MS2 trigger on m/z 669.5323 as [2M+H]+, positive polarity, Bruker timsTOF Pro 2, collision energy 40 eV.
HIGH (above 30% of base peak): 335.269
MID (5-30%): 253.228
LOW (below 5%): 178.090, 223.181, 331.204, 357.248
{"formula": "C20H34N2O2", "fragments": "335.269 C20H35N2O2+; 253.228 C15H29N2O+", "smiles": "CC(C)(C)CCC(=O)N1CC2CCC(NC(=O)C3CCC3)CC2C1"}
